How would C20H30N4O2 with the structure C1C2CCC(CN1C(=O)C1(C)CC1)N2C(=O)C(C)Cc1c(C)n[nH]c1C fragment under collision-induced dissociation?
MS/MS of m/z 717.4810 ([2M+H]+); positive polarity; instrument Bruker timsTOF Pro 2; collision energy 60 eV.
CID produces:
strong, above 30% of base peak	195.151	359.244
medium, 5-30%	83.050	109.073	109.077	165.101
weak, below 5%	137.108
